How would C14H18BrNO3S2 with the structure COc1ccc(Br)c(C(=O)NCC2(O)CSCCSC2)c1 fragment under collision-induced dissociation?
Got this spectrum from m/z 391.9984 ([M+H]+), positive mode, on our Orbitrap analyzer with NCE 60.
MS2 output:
212.954|100.0%[C8H6BrO2+] 202.969|4.5% 182.954|5.1% 169.935|8.2% 145.013|43.8%[C6H9S2+]
124.051|32.1% 116.982|17.7%[C4H5S2+] 111.026|9.2%[C6H7S+] 104.982|9.2%[C3H5S2+] 99.026|23.1%[C5H7S+]
91.054|5.1%[C7H7+] 85.010|16.6%[C4H5S+] 78.046|12.7%[C6H6+] 61.010|9.9%[C2H5S+]
